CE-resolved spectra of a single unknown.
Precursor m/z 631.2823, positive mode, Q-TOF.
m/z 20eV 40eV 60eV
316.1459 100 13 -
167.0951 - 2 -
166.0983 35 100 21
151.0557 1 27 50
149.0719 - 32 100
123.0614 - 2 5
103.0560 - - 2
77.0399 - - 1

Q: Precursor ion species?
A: [2M+H]+
Q: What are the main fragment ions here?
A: 316.1459 C17H19FN3O2+, 151.0557 C9H8FO+
Q: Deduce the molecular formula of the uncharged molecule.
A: C17H18FN3O2
Q: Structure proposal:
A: O=C(NC1CCOc2ccc(F)cc21)c1cc2n(n1)CCCC2
Q: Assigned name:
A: N-(6-fluoro-3,4-dihydro-2H-1-benzopyran-4-yl)-4H,5H,6H,7H-pyrazolo[1,5-a]pyridine-2-carboxamide
